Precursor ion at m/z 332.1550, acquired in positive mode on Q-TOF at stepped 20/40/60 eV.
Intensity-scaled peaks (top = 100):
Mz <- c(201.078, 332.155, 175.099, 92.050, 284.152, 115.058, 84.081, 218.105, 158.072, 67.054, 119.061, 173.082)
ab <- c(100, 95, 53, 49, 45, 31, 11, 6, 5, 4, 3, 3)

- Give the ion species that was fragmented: [M+H]+
- Chemical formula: C16H21N5OS
- Groups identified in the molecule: urea; thioether; pyridine; pyrazole
- Propose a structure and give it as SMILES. CSC1(CNC(=O)Nc2cnn(Cc3ccccn3)c2)CCC1
